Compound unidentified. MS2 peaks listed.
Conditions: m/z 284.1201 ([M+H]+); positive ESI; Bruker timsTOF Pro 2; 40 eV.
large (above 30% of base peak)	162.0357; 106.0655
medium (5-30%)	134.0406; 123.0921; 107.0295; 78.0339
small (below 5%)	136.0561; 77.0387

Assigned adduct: [M+H]+. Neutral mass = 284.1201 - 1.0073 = 283.1128 Da.
Accurate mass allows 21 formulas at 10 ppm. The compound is C16H14FN3O (+2.6 ppm, 11 rings plus double bonds).
The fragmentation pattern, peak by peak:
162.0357 C9H5FNO+, loss of C7H10N2
134.0406 C8H5FN+, loss of C8H10N2O
123.0921 C7H11N2+, loss of C9H4FNO
106.0655 C7H8N+, loss of C9H7FN2O
78.0339 C5H4N+, loss of C11H11FN2O
The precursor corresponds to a C16H14FN3O species with structure CC(NC(=O)c1cc2c(F)cccc2[nH]1)c1ccccn1.
